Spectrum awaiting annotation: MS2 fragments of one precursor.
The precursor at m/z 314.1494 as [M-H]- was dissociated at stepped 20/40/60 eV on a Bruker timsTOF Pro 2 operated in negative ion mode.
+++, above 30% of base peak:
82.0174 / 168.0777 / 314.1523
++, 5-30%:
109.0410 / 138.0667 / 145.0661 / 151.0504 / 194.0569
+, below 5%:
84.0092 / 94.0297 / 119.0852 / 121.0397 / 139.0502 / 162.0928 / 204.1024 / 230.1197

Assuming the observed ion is [M-H]-, M is 314.1494 + 1.0073 = 315.1567 Da.
formula_candidates=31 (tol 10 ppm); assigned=C17H21N3O3; error=-5.1 ppm; rdbe=9
Fragment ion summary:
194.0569 C8H8N3O3-, loss of C9H12
168.0777 C7H10N3O2-, loss of C10H10O
145.0661 C10H9O-, loss of C7H11N3O2
109.0410 C5H5N2O-, loss of C12H15NO2
82.0174 C3H2N2O-, loss of C14H18NO2
Substructures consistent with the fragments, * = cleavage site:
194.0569 *C(=O)NC1COCC1Oc1cn[nH]c1
168.0777 *NC1COCC1Oc1cn[nH]c1
145.0661 *C(=O)Cc1cc(C)ccc1C
109.0410 *CC(*)Oc1cn[nH]c1
The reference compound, c1(C)ccc(C)c(CC(=O)NC2COCC2Oc2cn[nH]c2)c1, has the formula C17H21N3O3.
